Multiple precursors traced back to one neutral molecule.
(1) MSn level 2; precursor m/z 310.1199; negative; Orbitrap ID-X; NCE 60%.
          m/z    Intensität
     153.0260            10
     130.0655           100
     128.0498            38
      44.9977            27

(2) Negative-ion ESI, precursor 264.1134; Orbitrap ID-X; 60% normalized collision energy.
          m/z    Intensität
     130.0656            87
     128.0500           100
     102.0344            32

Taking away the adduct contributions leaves 265.1217 from 310.1199 as [M+HCOO]-, 265.1207 from 264.1134 as [M-H]-.
formula: C16H15N3O
smiles: Cc1ccncc1NC(=O)C(C)c1cccc(C#N)c1
